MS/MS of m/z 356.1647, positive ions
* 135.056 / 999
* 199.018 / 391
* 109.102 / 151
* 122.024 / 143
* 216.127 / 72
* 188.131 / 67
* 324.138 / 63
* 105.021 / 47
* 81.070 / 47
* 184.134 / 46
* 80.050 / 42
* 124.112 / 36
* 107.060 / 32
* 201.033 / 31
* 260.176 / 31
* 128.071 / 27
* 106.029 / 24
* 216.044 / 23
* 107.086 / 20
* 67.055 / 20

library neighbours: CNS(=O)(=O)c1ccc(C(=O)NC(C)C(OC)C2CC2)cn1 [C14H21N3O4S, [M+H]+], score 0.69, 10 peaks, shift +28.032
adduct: [M+H]+
formula: C16H25N3O4S
fragments: 324.138 C15H22N3O3S+; 216.127 C13H16N2O+; 188.131 C12H16N2+; 135.056 C7H7N2O+; 109.102 C8H13+
rdbe: 6
smiles: CCCC1(COC)CCCN1C(=O)c1ccc(S(=O)(=O)NC)nc1
name: 5-[2-(methoxymethyl)-2-propylpyrrolidine-1-carbonyl]-N-methylpyridine-2-sulfonamide
instrument: Bruker timsTOF Pro 2
collision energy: 40 eV
ccs: 187.3
